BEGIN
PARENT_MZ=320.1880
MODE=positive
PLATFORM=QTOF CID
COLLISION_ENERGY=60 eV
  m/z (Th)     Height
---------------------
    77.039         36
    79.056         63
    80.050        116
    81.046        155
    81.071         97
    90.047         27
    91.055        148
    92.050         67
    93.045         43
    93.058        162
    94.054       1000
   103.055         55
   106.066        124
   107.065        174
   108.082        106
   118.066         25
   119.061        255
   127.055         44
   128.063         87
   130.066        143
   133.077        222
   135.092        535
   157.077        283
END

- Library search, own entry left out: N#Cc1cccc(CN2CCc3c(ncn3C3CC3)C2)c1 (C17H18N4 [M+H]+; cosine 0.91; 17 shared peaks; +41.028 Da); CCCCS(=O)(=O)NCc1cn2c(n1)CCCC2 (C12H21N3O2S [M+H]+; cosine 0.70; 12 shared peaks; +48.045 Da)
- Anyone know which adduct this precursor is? [M+H]+
- Composition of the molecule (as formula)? C19H21N5
- Can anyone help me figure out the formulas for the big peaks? 157.077 C10H9N2+, 135.092 C8H11N2+, 94.054 C5H6N2+
- What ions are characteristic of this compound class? 91.055 = benzyl/tropylium
- Predicted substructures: tertiary amine, benzene ring, imidazole, pyrazole
- Deduced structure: c1cnn(-c2ccc(CN3CCc4c(ncn4C4CC4)C3)cc2)c1
